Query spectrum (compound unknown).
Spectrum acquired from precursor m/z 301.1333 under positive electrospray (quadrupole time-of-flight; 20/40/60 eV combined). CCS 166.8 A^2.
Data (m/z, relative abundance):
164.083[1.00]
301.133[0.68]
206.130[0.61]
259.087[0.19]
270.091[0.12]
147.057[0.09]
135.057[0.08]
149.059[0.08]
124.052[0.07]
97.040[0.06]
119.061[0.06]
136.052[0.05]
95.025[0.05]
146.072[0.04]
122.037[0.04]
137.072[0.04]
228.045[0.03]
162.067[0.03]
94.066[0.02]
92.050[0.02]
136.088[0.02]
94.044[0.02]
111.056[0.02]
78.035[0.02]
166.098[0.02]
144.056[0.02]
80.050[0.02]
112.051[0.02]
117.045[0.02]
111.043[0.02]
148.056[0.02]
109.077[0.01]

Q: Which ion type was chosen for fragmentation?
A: [M+H]+
Q: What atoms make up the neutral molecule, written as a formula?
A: C12H20N4O3S
Q: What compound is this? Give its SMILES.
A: CCCOc1nccnc1N1CCC(S(=O)(=O)NC)C1
